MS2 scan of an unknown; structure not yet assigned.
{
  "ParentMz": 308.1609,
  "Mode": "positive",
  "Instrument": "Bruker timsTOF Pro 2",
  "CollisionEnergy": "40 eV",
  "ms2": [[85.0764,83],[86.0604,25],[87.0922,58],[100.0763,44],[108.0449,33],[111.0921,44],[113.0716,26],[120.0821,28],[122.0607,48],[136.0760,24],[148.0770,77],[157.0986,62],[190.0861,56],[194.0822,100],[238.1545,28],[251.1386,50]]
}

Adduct [M+H]+ -> M = 308.1609 - 1.0073 = 307.1536 Da
Q: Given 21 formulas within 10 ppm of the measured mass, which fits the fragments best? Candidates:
C15H21N3O4 +1.4 ppm, 100%
C13H23F2N3OS +2.1 ppm, 75%
C10H22ClN7O2 +4.1 ppm, 73%
C9H22N7O3P +4.7 ppm, 90%
C13H20F3N3O2 +9.3 ppm, 80%
Most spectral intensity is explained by C15H21N3O4; it sits at +1.4 ppm with RDBE 7.
MS2 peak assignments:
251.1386 C13H19N2O3+, loss of C2H3NO
194.0822 C10H12NO3+, loss of C5H10N2O
190.0861 C11H12NO2+, loss of C4H10N2O2
157.0986 C7H13N2O2+, loss of C8H9NO2
148.0770 C9H10NO+, loss of C6H12N2O3
122.0607 C7H8NO+, loss of C8H14N2O3
111.0921 C6H11N2+, loss of C9H11NO4
87.0922 C4H11N2+, loss of C11H11NO4
85.0764 C4H9N2+, loss of C11H13NO4
Each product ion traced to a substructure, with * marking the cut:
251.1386 *c1ccc(OCC(O)CN2CCNC(=O)C2)cc1
194.0822 *C(O)COc1ccc(NC(C)=O)cc1
190.0861 *CC(*)COc1ccc(NC(C)=O)cc1
157.0986 *CC(O)CN1CCNC(=O)C1
This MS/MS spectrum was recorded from C1CN(CC(O)COc2ccc(NC(C)=O)cc2)CC(=O)N1, which has the formula C15H21N3O4.
